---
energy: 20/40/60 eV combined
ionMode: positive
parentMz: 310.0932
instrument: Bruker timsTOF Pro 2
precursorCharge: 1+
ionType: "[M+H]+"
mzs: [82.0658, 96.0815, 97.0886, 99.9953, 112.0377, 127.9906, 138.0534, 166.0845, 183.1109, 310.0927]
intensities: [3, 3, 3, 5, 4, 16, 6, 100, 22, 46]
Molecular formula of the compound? C12H15ClF3N3O
Please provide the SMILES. CN1CC(NC(=O)c2cc(Cl)c[nH]2)CCC1C(F)(F)F
